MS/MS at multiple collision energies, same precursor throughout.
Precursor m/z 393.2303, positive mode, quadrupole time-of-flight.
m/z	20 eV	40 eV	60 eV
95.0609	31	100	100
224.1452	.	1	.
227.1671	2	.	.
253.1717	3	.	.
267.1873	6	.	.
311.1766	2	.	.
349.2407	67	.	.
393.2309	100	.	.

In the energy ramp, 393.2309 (C20H30FN4O3+) starts as the base peak and 95.0609 (C5H7N2+) ends as it.
State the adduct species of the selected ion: [M+H]+. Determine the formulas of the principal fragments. 349.2407 C19H30FN4O+, 95.0609 C5H7N2+. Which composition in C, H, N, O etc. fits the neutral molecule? C20H29FN4O3. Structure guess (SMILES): CN(CC1CC(F)CN1Cc1cnn(C)c1)C(=O)C1(C(=O)O)CC2CCC1C2.
